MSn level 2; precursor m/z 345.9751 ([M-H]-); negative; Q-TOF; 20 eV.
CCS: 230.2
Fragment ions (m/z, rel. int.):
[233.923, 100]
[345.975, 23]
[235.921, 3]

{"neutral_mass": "346.9827", "formula": "C12H14BrNO4S", "fragments": "233.923 C6H5BrNO2S-", "smiles": "O=C(O)CC(NS(=O)(=O)c1ccccc1Br)C1CC1", "name": "3-(2-bromobenzenesulfonamido)-3-cyclopropylpropanoic acid"}
